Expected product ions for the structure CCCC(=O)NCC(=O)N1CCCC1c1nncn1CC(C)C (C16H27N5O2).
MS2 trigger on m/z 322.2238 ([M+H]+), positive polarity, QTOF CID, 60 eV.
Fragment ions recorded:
Peak m/z & Int. & label \\
68.050 & 0.02 & C4H6N+ \\
70.040 & 1.00 & C2H4N3+ \\
70.065 & 0.87 & C4H8N+ \\
71.049 & 0.04 & C4H7O+ \\
122.071 & 0.12 & C6H8N3+ \\
126.103 & 0.26 & C6H12N3+ \\
139.098 & 0.04 & C6H11N4+ \\
179.094 & 0.04 & C8H11N4O+ \\
